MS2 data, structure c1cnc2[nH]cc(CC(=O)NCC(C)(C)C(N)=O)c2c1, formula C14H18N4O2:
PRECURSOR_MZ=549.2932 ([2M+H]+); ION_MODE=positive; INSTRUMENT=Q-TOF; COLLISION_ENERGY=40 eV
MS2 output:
strong (>30%): 258.1247 [C14H16N3O2+] 275.1512 [C14H19N4O2+]
medium (5-30%): 131.0600 [C8H7N2+] 159.0558 [C9H7N2O+] 230.1291 [C13H16N3O+]
Ion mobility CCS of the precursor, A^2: 223.7
